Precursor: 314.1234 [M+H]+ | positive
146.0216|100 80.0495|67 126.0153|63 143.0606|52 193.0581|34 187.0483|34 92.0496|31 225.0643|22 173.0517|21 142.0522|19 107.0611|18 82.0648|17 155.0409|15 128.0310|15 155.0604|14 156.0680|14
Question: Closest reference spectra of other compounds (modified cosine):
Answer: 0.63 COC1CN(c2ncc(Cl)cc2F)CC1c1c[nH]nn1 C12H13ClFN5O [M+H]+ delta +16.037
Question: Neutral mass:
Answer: 313.1150
Question: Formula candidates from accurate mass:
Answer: C13H14F3N5O (+3.4 ppm), C14H23Cl2F2N (-4.6 ppm), C9H21Cl2N7O (-7.5 ppm); 37 CHNOPSFCl formulas within 10 ppm
Question: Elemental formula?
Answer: C13H14F3N5O
Question: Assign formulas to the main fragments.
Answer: 225.0643 C11H8F3N2+, 187.0483 C8H6F3N2+, 155.0409 C7H5F2N2+, 146.0216 C6H3F3N+, 143.0606 C9H7N2+, 126.0153 C6H2F2N+, 82.0648 C5H8N+, 80.0495 C5H6N+
Question: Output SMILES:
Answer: COC1CN(c2cccc(C(F)(F)F)n2)CC1c1c[nH]nn1
Question: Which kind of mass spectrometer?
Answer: Bruker timsTOF Pro 2
Question: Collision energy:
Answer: 60 eV
Question: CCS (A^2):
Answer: 166.0
